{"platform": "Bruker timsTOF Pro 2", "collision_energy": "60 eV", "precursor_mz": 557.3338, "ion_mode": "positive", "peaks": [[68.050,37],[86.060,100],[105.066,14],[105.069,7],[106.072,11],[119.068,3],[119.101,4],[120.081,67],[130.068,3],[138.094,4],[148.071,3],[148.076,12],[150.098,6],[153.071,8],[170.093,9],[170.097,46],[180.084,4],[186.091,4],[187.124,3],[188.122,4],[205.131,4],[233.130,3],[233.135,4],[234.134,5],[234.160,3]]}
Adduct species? [2M+H]+
Give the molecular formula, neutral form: C15H22N2O3
Precursor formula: C30H45N4O6+
What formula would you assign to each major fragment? 170.097 C12H12N+; 148.076 C9H10NO+; 120.081 C8H10N+; 86.060 C4H8NO+; 68.050 C4H6N+
Tentative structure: CCOCc1ccccc1CNC(=O)C1CC(O)CN1
